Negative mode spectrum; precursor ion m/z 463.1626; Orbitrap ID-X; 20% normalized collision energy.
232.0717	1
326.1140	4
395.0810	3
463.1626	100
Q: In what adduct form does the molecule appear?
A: [M-H]-
Q: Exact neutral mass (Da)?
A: 464.1696
Q: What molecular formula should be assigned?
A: C24H24N4O6
Q: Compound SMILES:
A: CCn1c(=O)[nH]c2cc(C(=O)N3CCC(C(=O)Nc4ccc5c(c4)OCO5)CC3)ccc2c1=O
